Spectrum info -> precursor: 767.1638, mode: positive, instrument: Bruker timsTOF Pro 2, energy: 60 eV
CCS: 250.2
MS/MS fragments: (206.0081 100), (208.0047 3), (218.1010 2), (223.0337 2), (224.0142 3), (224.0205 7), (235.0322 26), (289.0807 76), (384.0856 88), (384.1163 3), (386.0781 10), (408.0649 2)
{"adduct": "[2M+H]+", "formula": "C16H18FN3O3S2", "smiles": "c1(-c2nc(C(=O)N3CCC(NS(C)(=O)=O)CC3)cs2)ccc(F)cc1", "name": "N-{1-[2-(4-fluorophenyl)-1,3-thiazole-4-carbonyl]piperidin-4-yl}methanesulfonamide"}
